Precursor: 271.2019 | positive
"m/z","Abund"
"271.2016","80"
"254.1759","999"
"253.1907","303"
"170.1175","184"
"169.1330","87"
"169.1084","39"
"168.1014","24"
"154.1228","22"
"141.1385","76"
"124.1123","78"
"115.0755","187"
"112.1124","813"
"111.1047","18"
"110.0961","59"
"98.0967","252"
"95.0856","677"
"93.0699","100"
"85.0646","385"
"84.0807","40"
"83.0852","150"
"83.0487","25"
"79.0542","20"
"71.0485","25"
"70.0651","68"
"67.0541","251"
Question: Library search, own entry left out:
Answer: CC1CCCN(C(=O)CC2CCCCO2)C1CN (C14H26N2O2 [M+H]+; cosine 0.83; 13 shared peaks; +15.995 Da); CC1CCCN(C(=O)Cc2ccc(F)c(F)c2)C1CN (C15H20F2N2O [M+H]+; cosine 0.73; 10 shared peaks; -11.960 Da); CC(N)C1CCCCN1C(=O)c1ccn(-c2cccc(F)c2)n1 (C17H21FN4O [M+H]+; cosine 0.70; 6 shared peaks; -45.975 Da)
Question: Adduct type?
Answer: [M+H]+
Question: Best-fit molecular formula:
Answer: C14H26N2O3
Question: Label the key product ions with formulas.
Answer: 254.1759 C14H24NO3+, 253.1907 C14H25N2O2+, 115.0755 C6H11O2+, 112.1124 C7H14N+, 98.0967 C6H12N+, 95.0856 C7H11+, 85.0646 C5H9O+, 67.0541 C5H7+
Question: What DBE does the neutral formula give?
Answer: 3
Question: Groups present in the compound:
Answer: amide; secondary amine; piperidine
Question: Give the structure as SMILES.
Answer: CC1CCCNC1CNC(=O)COCC1CCCO1
Question: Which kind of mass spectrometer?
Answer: Bruker timsTOF Pro 2
Question: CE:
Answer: 40 eV
Question: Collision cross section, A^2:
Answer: 164.7
